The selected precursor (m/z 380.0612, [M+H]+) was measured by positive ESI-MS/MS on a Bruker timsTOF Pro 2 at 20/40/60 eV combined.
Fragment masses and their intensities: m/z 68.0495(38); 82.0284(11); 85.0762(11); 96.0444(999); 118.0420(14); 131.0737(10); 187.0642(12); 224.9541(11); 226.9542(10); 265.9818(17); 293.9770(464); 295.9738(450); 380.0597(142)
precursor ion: C16H19BrN3O3+
fragments: 293.9770 C12H9BrNO3+; 96.0444 C5H6NO+; 68.0495 C4H6N+
formula: C16H18BrN3O3
rdbe: 9
groups: amide, secondary amine, benzene ring, piperazine, aryl bromide
name: 1-{3-bromo-4-[(3-methyl-1,2-oxazol-5-yl)methoxy]benzoyl}piperazine
smiles: Cc1cc(COc2ccc(C(=O)N3CCNCC3)cc2Br)on1
